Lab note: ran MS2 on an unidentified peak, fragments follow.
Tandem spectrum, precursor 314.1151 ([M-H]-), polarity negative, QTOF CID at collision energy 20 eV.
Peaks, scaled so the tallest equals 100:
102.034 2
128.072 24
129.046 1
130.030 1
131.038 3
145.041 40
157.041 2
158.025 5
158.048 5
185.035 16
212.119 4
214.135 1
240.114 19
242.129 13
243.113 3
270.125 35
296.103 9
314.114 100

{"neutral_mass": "315.1219", "formula": "C16H17N3O4", "groups": "carboxylic acid; amide; benzene ring; piperidine", "smiles": "O=C(O)C1CCCCN1C(=O)Cn1ncc(=O)c2ccccc21"}
